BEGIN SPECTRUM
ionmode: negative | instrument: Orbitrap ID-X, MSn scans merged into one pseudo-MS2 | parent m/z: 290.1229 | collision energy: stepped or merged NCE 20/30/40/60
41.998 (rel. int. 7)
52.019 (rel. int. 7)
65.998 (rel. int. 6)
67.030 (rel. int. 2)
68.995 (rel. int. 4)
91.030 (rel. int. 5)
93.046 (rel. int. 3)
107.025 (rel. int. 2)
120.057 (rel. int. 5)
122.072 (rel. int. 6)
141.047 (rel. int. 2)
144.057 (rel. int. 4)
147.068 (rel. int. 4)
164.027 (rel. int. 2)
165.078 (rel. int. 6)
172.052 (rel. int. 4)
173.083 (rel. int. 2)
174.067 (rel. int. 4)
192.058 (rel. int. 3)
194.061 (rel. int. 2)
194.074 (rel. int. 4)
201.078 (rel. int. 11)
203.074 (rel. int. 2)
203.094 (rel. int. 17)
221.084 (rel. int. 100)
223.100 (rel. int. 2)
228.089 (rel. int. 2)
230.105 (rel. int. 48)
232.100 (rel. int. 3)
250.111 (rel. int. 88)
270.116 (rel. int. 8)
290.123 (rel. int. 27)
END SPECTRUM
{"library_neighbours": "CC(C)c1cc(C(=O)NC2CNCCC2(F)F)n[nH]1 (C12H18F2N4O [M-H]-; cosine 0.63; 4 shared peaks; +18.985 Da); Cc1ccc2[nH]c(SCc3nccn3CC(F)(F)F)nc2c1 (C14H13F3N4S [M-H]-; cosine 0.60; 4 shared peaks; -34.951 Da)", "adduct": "[M-H]-", "formula": "C11H16F3N5O", "fragments": "270.116 C11H14F2N5O-; 250.111 C11H13FN5O-; 230.105 C11H12N5O-; 221.084 C10H10FN4O-; 203.094 C10H11N4O-", "smiles": "NCCC(NC(=O)c1n[nH]c2c1CNCC2)C(F)(F)F"}
